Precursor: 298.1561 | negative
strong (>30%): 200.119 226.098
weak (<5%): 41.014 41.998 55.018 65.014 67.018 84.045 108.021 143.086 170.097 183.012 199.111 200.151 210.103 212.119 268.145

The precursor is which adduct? [M-H]-. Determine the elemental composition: C17H21N3O2. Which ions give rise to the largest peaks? 268.145 C16H18N3O-, 226.098 C13H12N3O-, 212.119 C13H14N3-, 200.119 C12H14N3-, 41.998 CNO-. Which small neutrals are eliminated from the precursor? CH2O (formaldehyde) to 268.145. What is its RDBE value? 9. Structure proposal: Cc1cc(C)c(-c2cc(NC(=O)C3CCOC3)n[nH]2)cc1C. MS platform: Orbitrap ID-X. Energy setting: NCE 60%.
